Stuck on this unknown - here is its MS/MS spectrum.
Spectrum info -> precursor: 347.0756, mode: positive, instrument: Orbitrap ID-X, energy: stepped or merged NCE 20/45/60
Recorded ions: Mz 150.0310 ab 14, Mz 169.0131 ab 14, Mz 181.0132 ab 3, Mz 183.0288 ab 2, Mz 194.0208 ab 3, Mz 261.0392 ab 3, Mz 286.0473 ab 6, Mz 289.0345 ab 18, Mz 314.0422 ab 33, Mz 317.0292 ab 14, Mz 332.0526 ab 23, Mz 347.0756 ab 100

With [M+H]+ as the ion type, we get M = 347.0756 - 1.0073 = 346.0683.
Even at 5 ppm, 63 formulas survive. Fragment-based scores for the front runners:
C13H18F4O2S2 -0.3 ppm, 100%
C15H16F2O5S -0.9 ppm, 100%
C17H14O8 -1.6 ppm, 100%
C13H10F4N4O3 -1.7 ppm, 100%
C12H11N8O3P -2.5 ppm, 100%
Parsimony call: C17H14O8 (-1.6 ppm, RDBE 11) beats C13H18F4O2S2, which covers the fragments equally but needs more heteroatom kinds.
Diagnostic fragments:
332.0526 C16H12O8+, loss of a methyl radical (CH3)
317.0292 C15H9O8+, loss of C2H6
314.0422 C16H10O7+, loss of CH5O
289.0345 C14H9O7+, loss of C3H6O
286.0473 C15H10O6+, loss of C2H5O2
194.0208 C9H6O5+, loss of C8H9O3
150.0310 C8H6O3+, loss of C9H9O5
Fragment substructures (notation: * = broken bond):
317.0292 *Oc1c(O)ccc(O)c1-c1cc(=O)c2c(O)cc(O)c(O*)c2o1
286.0473 *c1c(O)ccc(O)c1-c1cc(=O)c2c(O)cc(O)c(*)c2o1
194.0208 *Oc1c(O)cc(O)c2c(=O)cc(*)oc12
Thus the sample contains Ganhuangenin (C17H14O8), drawn as COc1c(O)ccc(O)c1-c1cc(=O)c2c(O)cc(O)c(OC)c2o1.
Classification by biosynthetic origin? Shikimates and Phenylpropanoids; Flavonoids; Flavones
Which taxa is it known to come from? Scutellaria baicalensis, Scutellaria viscidula, among others
